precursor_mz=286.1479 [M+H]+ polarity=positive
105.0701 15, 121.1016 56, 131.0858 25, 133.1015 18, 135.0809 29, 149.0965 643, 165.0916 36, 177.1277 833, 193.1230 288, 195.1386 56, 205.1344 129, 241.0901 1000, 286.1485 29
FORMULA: C14H23NO3S
FRAGMENTS: 241.0901 C12H17O3S+, 177.1277 C12H17O+, 149.0965 C10H13O+, 121.1016 C9H13+
NEUTRAL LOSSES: C2H7N (dimethylamine or ethylamine) to 241.0901
SMILES: CCOc1cc(C)c(S(=O)(=O)N(C)C)cc1C(C)C
INSTRUMENT: Bruker timsTOF Pro 2
COLLISION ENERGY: 20 eV
CCS: 168.5
